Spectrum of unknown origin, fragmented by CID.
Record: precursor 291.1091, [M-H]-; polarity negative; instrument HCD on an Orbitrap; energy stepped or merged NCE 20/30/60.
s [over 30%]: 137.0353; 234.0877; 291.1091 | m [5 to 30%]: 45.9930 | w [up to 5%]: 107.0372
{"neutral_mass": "292.1172", "formula": "C13H16N4O4", "smiles": "NCC(=O)N1CCCC1C(=O)Nc1ccc([N+](=O)[O-])cc1", "name": "Glycyl-N-(4-nitrophenyl)-L-prolinamide"}
